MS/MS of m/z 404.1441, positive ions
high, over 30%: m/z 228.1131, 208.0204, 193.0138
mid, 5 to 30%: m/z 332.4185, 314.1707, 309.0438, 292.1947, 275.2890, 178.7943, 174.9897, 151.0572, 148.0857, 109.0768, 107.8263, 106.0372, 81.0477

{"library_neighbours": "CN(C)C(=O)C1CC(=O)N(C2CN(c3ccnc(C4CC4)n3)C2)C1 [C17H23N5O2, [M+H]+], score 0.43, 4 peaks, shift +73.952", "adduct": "[M+H]+", "formula": "C20H22FN3O3S", "precursor_ion": "C20H23FN3O3S+", "fragments": "174.9897 C9H2FNS+; 151.0572 C9H11S+; 148.0857 C8H10N3+", "smiles": "CCc1nc(C2CCCCN2C(=O)c2sc3cccc(F)c3c2COC)no1", "instrument": "Bruker timsTOF Pro 2", "collision_energy": "60 eV", "ccs": "291.3"}
